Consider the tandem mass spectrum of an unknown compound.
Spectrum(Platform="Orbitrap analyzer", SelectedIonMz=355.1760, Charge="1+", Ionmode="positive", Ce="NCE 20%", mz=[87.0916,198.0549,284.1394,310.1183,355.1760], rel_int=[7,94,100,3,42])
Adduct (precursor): [M+H]+. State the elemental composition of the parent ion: C19H23N4O3+. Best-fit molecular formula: C19H22N4O3. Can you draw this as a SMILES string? c1cc(Oc2ccccc2)c(C(=O)N2CCN(C(=O)NCC)CC2)cn1.
